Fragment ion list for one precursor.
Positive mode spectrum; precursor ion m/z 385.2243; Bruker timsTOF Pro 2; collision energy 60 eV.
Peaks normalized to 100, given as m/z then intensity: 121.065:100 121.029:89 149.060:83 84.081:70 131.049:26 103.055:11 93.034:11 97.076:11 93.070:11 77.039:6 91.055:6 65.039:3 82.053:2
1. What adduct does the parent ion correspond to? [M+H]+
2. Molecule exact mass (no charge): 384.2161
3. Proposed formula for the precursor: C21H29N4O3+
4. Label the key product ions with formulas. 149.060 C9H9O2+, 121.065 C8H9O+, 121.029 C7H5O2+
5. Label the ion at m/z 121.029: C7H5O2+
6. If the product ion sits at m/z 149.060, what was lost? C12H20N4O
7. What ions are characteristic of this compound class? 84.081 = tetrahydropyridinium (piperidine type); 77.039 = phenyl
8. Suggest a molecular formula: C21H28N4O3
9. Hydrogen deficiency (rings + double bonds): 10
10. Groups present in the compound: amide; benzene ring; piperidine; imidazole
11. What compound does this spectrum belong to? 2-ethoxy-N-{2-[3-(2-ethyl-1H-imidazol-1-yl)piperidin-1-yl]-2-oxoethyl}benzamide
12. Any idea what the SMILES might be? CCOc1ccccc1C(=O)NCC(=O)N1CCCC(n2ccnc2CC)C1
